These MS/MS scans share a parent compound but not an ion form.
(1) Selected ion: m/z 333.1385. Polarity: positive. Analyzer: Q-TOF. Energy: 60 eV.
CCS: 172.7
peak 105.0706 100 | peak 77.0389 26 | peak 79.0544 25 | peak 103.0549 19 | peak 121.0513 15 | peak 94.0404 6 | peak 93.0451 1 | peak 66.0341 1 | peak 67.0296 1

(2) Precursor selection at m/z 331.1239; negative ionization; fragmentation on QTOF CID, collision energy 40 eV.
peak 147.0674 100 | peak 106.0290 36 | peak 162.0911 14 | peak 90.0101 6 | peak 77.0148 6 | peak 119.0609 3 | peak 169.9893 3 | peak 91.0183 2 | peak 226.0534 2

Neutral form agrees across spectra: 332.1312 from 333.1385 as [M+H]+; 332.1312 from 331.1239 as [M-H]-.
What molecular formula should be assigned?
C16H20N4O2S
Fragment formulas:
from the [M+H]+ precursor, 105.0706 C8H9+; 103.0549 C8H7+; 94.0404 C4H4N3+; 79.0544 C6H7+; 77.0389 C6H5+
Assigned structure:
Cc1cccc(CS(=O)(=O)Nc2nn(C(C)(C)C)cc2C#N)c1
